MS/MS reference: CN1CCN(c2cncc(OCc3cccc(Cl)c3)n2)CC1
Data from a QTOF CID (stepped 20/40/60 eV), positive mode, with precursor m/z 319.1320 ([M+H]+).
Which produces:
70.065 5 (C4H8N+), 82.065 3 (C5H8N+), 83.073 2 (C5H9N+), 89.039 13 (C7H5+)
90.046 5 (C7H6+), 99.000 6, 125.016 100 (C7H6Cl+), 178.085 2 (C8H10N4O+)
179.093 10 (C8H11N4O+), 193.109 6 (C9H13N4O+), 194.116 7 (C9H14N4O+), 262.074 4 (C13H13ClN3O+)
319.133 62 (C16H20ClN4O+)
